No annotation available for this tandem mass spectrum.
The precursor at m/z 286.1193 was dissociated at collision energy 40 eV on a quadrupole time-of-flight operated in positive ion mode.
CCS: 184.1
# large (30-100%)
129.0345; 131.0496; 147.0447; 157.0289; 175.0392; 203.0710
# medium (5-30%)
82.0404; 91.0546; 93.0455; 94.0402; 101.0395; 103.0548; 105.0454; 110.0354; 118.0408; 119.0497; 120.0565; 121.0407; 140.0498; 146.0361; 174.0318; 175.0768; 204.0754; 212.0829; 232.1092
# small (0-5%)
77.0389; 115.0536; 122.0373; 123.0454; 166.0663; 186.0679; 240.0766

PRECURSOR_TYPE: [M+H]+. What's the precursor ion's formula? C15H16N3O3+. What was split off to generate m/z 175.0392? C5H9N3. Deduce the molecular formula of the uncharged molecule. C15H15N3O3. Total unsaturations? 10. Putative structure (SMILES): CCOc1cccc2c1OCC(C(=O)Nc1cn[nH]c1)=C2.
